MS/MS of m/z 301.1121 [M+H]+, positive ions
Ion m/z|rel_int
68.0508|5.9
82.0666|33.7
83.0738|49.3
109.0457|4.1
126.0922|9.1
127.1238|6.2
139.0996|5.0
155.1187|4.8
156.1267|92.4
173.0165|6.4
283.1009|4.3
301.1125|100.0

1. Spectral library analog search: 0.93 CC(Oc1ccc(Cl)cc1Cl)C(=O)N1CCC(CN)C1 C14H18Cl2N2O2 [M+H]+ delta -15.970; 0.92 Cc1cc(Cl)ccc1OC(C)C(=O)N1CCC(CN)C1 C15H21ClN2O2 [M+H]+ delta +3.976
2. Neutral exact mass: 300.1041
3. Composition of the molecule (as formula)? C14H18ClFN2O2
4. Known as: 1-[3-(aminomethyl)pyrrolidin-1-yl]-2-(2-chloro-4-fluorophenoxy)propan-1-one
5. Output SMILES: CC(Oc1ccc(F)cc1Cl)C(=O)N1CCC(CN)C1
6. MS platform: Bruker timsTOF Pro 2
7. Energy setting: stepped 20/40/60 eV
8. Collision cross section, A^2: 165.4
